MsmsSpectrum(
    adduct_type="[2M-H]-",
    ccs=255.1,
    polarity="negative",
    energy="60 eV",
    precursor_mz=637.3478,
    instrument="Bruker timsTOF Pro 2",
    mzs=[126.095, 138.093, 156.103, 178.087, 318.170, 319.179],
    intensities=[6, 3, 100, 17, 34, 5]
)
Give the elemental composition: C18H25NO4. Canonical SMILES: O=C(CCC1CCOCC1)NC(CC(=O)O)c1ccccc1C.
